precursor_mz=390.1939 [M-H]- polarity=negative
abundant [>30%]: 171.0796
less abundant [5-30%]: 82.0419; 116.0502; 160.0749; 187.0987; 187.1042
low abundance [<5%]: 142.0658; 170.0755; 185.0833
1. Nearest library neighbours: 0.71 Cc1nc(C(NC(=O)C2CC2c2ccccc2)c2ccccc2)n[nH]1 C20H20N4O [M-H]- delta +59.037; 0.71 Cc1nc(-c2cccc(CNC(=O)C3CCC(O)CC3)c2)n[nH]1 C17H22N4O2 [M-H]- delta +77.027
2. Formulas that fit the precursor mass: C22H25N5O2 (+0.9 ppm), C17H25F4N5O (+4.2 ppm), C16H27F2N5O4 (-4.9 ppm); 64 CHNOPSFCl formulas within 10 ppm
3. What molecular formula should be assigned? C22H25N5O2
4. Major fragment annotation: 187.0987 C10H11N4-; 160.0749 C10H10NO-; 116.0502 C8H6N-
5. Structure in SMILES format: CC(=O)NC(CC(=O)NC(c1ccccc1)c1n[nH]c(C)n1)c1ccc(C)cc1
6. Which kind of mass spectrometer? Bruker timsTOF Pro 2
7. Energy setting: 60 eV
8. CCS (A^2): 199.7
